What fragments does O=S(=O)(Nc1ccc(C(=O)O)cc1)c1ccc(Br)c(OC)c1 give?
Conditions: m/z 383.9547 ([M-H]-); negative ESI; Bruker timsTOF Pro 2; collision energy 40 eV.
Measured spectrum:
78.919: 0.25
169.936: 0.03
181.055: 0.04
185.932: 0.02
220.962: 0.08
245.016: 0.06
260.979: 0.40
304.973: 0.03
324.941: 1.00
383.955: 0.11
